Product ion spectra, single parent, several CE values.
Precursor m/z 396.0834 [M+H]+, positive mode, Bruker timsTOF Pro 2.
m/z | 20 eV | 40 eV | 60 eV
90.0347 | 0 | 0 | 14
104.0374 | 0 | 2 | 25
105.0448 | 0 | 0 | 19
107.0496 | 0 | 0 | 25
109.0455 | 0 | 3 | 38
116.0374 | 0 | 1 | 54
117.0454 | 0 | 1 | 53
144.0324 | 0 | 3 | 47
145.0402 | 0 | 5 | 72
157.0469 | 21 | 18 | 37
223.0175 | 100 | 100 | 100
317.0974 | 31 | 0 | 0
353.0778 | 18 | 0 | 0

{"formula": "C17H15F2N3O4S", "smiles": "CS(=O)(=O)c1nc(C(=O)NCc2cccc(OC(F)F)c2)c2ccccn12"}
